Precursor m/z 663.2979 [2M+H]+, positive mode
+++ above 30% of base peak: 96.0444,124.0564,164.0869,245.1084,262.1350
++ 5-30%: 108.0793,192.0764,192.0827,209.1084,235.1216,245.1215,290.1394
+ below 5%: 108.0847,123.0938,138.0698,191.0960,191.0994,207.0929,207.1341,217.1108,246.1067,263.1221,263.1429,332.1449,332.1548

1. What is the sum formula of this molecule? C16H18FN5O2
2. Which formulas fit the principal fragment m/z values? 192.0764 C9H10N3O2+, 164.0869 C10H11FN+, 96.0444 C5H6NO+
3. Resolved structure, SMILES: CC(=O)NCc1cn(C2CCCN(c3cccc(F)c3)C2=O)nn1
4. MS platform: Bruker timsTOF Pro 2
5. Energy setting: 60 eV
6. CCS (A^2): 232.3
